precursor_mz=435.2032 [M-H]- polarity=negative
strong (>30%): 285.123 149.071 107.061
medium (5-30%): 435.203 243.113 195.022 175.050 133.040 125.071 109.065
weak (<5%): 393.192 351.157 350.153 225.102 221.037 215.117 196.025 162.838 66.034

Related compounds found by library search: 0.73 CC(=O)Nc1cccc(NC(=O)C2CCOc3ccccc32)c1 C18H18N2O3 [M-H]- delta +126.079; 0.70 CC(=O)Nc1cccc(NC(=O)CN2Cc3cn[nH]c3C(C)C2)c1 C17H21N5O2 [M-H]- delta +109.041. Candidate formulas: C14H26F2N10O4 (-0.4 ppm), C24H28N4O4 (-1.3 ppm), C18H34Cl2N6O2 (-3.6 ppm); 68 CHNOPSFCl formulas within 5 ppm. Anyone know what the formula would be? C24H28N4O4. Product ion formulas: 393.192 C22H25N4O3-, 285.123 C16H17N2O3-, 243.113 C14H15N2O2-, 175.050 C9H7N2O2-, 149.071 C8H9N2O-, 133.040 C7H5N2O-, 109.065 C7H9O-, 107.061 C6H7N2-. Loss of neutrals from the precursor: C2H2O (ketene) to 393.192. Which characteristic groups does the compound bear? amide; benzene ring. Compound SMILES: CC(=O)Nc1cccc(NC(=O)C2CCC(C(=O)Nc3cccc(NC(C)=O)c3)CC2)c1. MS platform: Orbitrap ID-X. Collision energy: stepped or merged NCE 20/30/60.
